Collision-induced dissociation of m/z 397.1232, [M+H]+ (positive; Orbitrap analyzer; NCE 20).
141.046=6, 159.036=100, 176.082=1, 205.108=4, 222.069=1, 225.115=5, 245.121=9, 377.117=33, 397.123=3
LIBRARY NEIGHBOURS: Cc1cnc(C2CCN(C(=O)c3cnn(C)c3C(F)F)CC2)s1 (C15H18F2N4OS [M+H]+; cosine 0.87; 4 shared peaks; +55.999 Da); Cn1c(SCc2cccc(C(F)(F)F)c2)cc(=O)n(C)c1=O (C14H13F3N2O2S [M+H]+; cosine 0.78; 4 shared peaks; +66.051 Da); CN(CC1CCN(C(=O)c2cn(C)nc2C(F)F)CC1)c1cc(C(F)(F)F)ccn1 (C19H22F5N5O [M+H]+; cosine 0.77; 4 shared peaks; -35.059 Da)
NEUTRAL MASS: 396.1165
CANDIDATE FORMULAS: C24H19F3S (-0.1 ppm), C18H19ClF2N4O2 (-1.4 ppm), C12H19F6N4O2P (+2.4 ppm); 89 CHNOPSFCl formulas within 5 ppm
FORMULA: C18H19ClF2N4O2
FRAGMENTS: 377.117 C18H19ClFN4O2+; 245.121 C10H15F2N4O+; 159.036 C6H5F2N2O+
GROUPS: amide; benzene ring; piperazine; pyrazole; aryl chloride
SMILES: Cn1cc(C(=O)N2CCN(C(=O)Cc3ccc(Cl)cc3)CC2)c(C(F)F)n1
